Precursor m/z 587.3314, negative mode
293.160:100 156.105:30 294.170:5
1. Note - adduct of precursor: [2M-H]-
2. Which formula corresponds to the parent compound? C14H22N4O3
3. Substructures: carboxylic acid, amide, piperidine
4. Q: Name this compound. 3-{1-[4-(1H-1,2,4-triazol-1-yl)butanoyl]piperidin-2-yl}propanoic acid
5. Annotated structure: O=C(O)CCC1CCCCN1C(=O)CCCn1cncn1
6. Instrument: Bruker timsTOF Pro 2
7. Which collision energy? 20/40/60 eV combined
8. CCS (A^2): 239.5
